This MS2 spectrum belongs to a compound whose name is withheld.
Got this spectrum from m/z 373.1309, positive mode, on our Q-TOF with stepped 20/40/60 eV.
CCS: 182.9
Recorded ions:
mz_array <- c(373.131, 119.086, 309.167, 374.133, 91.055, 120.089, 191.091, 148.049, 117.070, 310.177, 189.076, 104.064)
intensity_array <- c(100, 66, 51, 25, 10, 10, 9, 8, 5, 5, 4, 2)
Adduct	[M+Na]+
Precursor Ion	C16H22N4NaO3S+
Fragments	191.091 C7H12N4NaO+; 119.086 C9H11+; 91.055 C7H7+
Diagnostic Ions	91.055 = benzyl/tropylium
Formula	C16H22N4O3S
Rdbe	8
Smiles	COC1CN(S(=O)(=O)Cc2c(C)cccc2C)CC1c1c[nH]nn1
